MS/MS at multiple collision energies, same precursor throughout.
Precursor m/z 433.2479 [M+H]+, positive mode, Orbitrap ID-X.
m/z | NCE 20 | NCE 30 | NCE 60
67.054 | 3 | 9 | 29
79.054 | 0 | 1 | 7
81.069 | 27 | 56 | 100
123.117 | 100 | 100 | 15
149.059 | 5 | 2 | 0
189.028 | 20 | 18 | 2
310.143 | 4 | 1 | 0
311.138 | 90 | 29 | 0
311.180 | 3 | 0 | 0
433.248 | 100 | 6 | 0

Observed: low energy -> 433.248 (C22H33F4N2O2+) base peak; high energy -> 81.069 (C6H9+) base peak.
Write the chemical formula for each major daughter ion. 311.138 C13H19F4N2O2+; 189.028 C4H5F4N2O2+; 123.117 C9H15+; 81.069 C6H9+; 67.054 C5H7+
Which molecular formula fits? C22H32F4N2O2
Resolved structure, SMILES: O=C(NC(C)C1CC2CCC1C2)C(F)(F)C(F)(F)C(=O)NC(C)C1CC2CCC1C2
Proper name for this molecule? N,N'-bis[1-(bicyclo[2.2.1]hept-2-yl)ethyl]-2,2,3,3-tetrafluorobutanediamide
